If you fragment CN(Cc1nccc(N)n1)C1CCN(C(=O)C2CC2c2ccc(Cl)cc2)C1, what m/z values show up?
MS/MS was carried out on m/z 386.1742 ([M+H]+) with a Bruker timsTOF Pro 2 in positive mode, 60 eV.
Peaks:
80.0497  2.3
96.0561  17.4
108.0819  2.4
109.0644  3.2
115.0549  33.8
116.0623  29.2
123.0670  7.5
125.0163  5.8
126.0476  3.0
137.0831  2.8
139.0989  4.4
143.0501  4.9
144.0578  100.0
149.0824  2.4
151.0311  5.9
161.0163  6.4
179.0271  2.3
